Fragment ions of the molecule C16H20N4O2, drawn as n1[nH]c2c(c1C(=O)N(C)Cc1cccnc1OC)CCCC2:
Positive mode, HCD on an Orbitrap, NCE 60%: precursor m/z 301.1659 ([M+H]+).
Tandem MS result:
53.0387 2 C4H5+
65.0387 6
92.0497 9 C6H6N+
94.0654 16 C6H8N+
96.0447 2 C5H6NO+
110.0604 100 C6H8NO+
122.0605 21 C7H8NO+
